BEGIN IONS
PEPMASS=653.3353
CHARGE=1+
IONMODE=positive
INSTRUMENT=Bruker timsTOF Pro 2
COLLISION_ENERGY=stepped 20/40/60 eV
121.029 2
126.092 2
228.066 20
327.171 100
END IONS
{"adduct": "[2M+H]+", "formula": "C19H22N2O3", "fragments": "327.171 C19H23N2O3+, 228.066 C13H10NO3+", "rdbe": "10", "groups": "amide; benzene ring; furan", "smiles": "c1(C(=O)N2CCCCCC2)ccc(NC(=O)c2occc2C)cc1"}
